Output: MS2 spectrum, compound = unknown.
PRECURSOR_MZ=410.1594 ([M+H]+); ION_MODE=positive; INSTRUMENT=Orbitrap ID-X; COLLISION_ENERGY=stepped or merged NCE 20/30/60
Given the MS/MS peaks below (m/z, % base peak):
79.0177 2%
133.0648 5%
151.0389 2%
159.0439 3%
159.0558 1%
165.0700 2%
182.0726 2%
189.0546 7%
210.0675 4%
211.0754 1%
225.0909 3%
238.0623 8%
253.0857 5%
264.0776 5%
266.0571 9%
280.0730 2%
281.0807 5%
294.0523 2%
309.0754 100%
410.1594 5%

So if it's [M+H]+, the molecule itself is 410.1594 - 1.0073 = 409.1521 Da.
The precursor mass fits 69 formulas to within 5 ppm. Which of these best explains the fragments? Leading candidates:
C21H25F2NO3S -0.5 ppm, 99%
C23H23NO6 -1.0 ppm, 99%
C17H24N5O5P +1.5 ppm, 97%
C15H26F2N5O2PS +2.0 ppm, 100%
C16H20FN7O5 +2.8 ppm, 98%
Result: C23H23NO6 (-1.0 ppm, RDBE 13). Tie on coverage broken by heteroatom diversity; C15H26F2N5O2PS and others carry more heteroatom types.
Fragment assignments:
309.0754 C18H13O5+, loss of C5H11NO
266.0571 C16H10O4+, loss of C7H14NO2
238.0623 C15H10O3+, loss of C8H14NO3
189.0546 C11H9O3+, loss of C12H15NO3
133.0648 C9H9O+, loss of C14H15NO5
Fragment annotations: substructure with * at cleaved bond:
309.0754 *C(=O)c1ccc(Oc2c(C)oc3cc(OC)ccc3c2=O)cc1
189.0546 *c1c(C)oc2cc(OC)ccc2c1=O
It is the C23H23NO6 compound drawn as COc1ccc2c(=O)c(Oc3ccc(C(=O)NCC4CCCO4)cc3)c(C)oc2c1.
Predicted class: 1-benzopyrans
